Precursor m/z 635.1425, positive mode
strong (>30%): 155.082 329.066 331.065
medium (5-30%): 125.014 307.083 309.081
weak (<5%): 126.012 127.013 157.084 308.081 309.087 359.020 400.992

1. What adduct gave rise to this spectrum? [2M+Na]+
2. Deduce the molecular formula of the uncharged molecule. C15H15ClN2O3
3. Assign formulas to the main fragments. 329.066 C15H15ClN2NaO3+; 155.082 C7H11N2O2+; 125.014 C7H6Cl+
4. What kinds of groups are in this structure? amide, imide, benzene ring, aryl chloride
5. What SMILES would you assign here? O=C1CC(N(C(=O)Cc2ccccc2Cl)C2CC2)C(=O)N1
6. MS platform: Bruker timsTOF Pro 2
7. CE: 40 eV
8. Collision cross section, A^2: 219.5
